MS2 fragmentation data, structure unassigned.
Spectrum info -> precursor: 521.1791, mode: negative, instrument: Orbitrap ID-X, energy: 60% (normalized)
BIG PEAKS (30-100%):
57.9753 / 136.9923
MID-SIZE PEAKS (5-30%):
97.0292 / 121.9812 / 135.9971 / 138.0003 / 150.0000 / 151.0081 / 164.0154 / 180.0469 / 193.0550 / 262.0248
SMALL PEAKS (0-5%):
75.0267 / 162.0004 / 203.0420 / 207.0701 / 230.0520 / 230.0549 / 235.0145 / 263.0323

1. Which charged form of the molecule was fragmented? [M-H]-
2. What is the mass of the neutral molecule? 522.1861
3. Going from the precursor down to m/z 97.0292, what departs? C18H22F2N6O2S
4. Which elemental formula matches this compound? C23H28F2N6O4S
5. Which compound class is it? Organoheterocyclic compounds > Triazolopyrimidines
6. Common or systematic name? Ticagrelor
7. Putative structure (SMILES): Fc1cc(C2CC2Nc2nc(SCCC)nc3c2nnn3C2CC(OCCO)C(O)C2O)ccc1F
